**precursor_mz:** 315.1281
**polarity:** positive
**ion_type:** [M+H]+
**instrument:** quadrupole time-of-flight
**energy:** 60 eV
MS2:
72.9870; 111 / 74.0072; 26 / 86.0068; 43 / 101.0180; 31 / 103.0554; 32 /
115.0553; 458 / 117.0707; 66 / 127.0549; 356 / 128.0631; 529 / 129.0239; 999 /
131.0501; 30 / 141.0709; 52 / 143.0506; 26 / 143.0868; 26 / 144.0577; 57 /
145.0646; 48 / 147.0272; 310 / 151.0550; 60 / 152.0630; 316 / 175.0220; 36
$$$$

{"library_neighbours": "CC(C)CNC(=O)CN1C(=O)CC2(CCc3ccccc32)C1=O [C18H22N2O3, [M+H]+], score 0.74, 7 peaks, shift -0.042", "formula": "C16H18N4OS", "fragments": "129.0239 C3H5N4S+, 128.0631 C10H8+, 115.0553 C9H7+", "smiles": "CC(C)n1nnnc1SCCOc1cccc2ccccc12"}
